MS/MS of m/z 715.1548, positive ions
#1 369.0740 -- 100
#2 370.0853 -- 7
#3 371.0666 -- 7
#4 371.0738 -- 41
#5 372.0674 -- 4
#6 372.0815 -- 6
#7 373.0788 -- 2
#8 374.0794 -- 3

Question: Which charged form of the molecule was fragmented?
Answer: [2M+Na]+
Question: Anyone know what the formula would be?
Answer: C16H15ClN4O3
Question: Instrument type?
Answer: Bruker timsTOF Pro 2
Question: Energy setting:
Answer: 40 eV
Question: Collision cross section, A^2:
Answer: 263.2
